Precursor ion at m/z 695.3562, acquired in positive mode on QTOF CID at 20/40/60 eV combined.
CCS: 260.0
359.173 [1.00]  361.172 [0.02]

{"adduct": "[2M+Na]+", "formula": "C21H24N2O2", "fragments": "359.173 C21H24N2NaO2+"}
